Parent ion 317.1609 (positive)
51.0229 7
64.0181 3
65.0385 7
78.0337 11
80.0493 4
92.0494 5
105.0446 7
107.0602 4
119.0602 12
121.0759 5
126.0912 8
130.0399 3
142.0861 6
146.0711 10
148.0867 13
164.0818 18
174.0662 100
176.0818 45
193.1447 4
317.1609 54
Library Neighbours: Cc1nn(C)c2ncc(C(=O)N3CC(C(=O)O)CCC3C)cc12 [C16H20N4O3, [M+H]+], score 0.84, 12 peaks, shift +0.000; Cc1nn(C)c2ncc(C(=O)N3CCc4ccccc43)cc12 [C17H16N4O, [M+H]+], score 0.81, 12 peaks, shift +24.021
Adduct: [M+H]+
Formula: C16H20N4O3
Smiles: Cc1nn(C)c2ncc(C(=O)N3CCCC(CC(=O)O)C3)cc12
Instrument: Orbitrap ID-X, MSn scans merged into one pseudo-MS2
Collision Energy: stepped or merged NCE 20/40/45/60
